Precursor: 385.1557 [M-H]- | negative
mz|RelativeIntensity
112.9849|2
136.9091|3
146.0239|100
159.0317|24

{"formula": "C24H22N2O3", "groups": "amide, imide, benzene ring", "smiles": "CC(C)CC(C(=O)Nc1ccc2ccccc2c1)N1C(=O)c2ccccc2C1=O", "instrument": "Orbitrap ID-X", "collision_energy": "45% (normalized)"}
